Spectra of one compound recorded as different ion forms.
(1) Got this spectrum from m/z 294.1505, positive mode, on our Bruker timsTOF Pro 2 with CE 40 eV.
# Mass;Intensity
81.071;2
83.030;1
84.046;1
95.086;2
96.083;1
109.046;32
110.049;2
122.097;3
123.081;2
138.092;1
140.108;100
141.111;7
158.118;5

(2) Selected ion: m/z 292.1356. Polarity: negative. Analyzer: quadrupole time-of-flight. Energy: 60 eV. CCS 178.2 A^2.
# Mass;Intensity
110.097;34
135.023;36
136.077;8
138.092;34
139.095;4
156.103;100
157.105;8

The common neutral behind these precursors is 293.1432 from 294.1505 as [M+H]+; 293.1429 from 292.1356 as [M-H]-.
Elemental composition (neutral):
C16H20FNO3
Annotated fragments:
from the [M+H]+ precursor, 158.118 C8H16NO2+, 140.108 C8H14NO+, 109.046 C7H6F+
Output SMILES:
c1cc(F)ccc1CC(=O)N1CCCCC1CCC(=O)O
Identify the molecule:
3-{1-[2-(4-fluorophenyl)acetyl]piperidin-2-yl}propanoic acid
